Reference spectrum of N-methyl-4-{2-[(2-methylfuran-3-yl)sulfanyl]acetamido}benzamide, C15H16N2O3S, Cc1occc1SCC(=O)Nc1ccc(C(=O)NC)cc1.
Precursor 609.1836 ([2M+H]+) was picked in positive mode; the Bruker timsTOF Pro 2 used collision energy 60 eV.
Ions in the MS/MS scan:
- 81.034: 0.06 = C5H5O+
- 120.045: 0.47 = C7H6NO+
- 121.029: 0.02
- 127.022: 0.45 = C6H7OS+
- 151.087: 0.86 = C8H11N2O+
- 162.054: 0.03 = C9H8NO2+
- 181.043: 0.08 = C8H9N2OS+
- 191.082: 1.00 = C10H11N2O2+
- 274.054: 0.19 = C14H12NO3S+
Ion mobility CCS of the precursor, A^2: 237.4
